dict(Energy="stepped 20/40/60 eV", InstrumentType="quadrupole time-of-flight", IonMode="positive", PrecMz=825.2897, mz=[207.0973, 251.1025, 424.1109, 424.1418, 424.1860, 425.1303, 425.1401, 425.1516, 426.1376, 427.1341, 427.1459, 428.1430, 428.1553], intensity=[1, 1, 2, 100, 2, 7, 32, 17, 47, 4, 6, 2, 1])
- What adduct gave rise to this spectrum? [2M+Na]+
- So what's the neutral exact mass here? 401.1506
- From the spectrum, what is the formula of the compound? C21H24ClN3O3
